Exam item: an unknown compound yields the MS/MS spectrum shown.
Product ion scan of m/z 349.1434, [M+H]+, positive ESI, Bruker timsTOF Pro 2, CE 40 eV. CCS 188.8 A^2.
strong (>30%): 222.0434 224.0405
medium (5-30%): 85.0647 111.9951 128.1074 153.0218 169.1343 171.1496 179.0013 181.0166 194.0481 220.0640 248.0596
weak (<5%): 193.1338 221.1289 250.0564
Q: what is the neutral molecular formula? C17H21ClN4O2. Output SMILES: O1CCCC1CN1CCN(c2cc(=O)n3cc(Cl)ccc3n2)CC1.
